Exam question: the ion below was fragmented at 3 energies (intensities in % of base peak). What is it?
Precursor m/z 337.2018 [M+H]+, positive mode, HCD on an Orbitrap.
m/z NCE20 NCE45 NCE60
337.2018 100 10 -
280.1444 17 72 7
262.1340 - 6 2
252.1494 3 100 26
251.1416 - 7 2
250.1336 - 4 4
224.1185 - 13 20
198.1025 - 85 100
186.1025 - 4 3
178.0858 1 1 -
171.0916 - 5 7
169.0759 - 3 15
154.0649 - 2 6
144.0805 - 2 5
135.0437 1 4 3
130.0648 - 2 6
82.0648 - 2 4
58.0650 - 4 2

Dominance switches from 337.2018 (C20H25N4O+) to 198.1025 (C12H12N3+) across the collision energy range.
- Which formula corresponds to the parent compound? C20H24N4O
- Inferred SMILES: Cc1ccccc1-c1ccc(N2CCC(C(=O)NC3CC3)CC2)nn1
